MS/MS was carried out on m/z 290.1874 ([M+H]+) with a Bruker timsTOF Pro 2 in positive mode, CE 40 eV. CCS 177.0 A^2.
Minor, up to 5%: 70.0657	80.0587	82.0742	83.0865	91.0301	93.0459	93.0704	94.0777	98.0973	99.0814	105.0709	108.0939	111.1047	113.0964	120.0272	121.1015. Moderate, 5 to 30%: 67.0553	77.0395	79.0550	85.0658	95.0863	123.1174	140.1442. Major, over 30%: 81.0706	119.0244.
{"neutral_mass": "289.1790", "candidate_formulas": "C15H28ClNO2 (-2.5 ppm), C16H23N3O2 (+3.8 ppm), C13H27N3O2S (-7.9 ppm), C13H24F5N (-9.6 ppm); 11 CHNOPSFCl formulas within 10 ppm", "formula": "C16H23N3O2", "fragments": "140.1442 C9H18N+, 123.1174 C9H15+, 119.0244 C6H3N2O+, 95.0863 C7H11+, 85.0658 C5H9O+, 81.0706 C6H9+, 79.0550 C6H7+, 67.0553 C5H7+", "smiles": "CCC1(CC)C(NC(=O)c2c[nH]c(C#N)c2)C(C)C1OC"}
